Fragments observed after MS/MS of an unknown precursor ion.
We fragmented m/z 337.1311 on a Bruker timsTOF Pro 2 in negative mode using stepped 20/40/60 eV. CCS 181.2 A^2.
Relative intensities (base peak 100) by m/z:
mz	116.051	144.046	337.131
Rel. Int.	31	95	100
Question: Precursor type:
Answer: [M-H]-
Question: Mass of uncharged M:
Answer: 338.1379
Question: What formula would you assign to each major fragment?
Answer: 144.046 C9H6NO-, 116.051 C8H6N-
Question: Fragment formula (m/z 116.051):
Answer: C8H6N-
Question: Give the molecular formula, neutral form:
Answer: C18H18N4O3
Question: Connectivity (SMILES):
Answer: Cn1nccc1C1OCCC1NC(=O)c1cc(O)nc2ccccc12
